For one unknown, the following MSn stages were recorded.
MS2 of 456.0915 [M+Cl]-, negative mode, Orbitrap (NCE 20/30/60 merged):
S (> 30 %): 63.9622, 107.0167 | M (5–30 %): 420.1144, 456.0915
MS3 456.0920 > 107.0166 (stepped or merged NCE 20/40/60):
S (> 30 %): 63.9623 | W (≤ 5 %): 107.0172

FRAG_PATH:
C20H24Cl2N3O3S- -(C17H17Cl2N3O)-> C3H7O2S-
Question: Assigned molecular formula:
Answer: C20H24ClN3O3S
Question: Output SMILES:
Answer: CCCS(=O)(=O)N1CCCc2cc(NC(=O)NCc3ccc(Cl)cc3)ccc21
